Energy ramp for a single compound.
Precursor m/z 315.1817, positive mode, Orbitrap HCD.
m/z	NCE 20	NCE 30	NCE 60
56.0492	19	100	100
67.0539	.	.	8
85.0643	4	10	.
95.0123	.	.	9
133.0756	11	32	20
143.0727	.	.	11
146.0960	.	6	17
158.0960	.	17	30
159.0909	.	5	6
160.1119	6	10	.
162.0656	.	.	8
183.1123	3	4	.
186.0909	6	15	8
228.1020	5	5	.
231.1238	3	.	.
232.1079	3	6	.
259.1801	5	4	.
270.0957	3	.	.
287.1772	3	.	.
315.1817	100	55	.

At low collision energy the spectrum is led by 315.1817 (C17H23N4O2+); at high energy, 56.0492 (C3H6N+) takes over.
Identify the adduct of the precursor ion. [M+H]+
Assigned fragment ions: 158.0960 C11H12N+, 143.0727 C10H9N+, 133.0756 C8H9N2+, 85.0643 C5H9O+, 56.0492 C3H6N+
Best-fit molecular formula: C17H22N4O2
Identify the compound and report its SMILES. C(NC(=O)N1CC(n2c(C)nc3ccccc32)C1)C1CCCO1
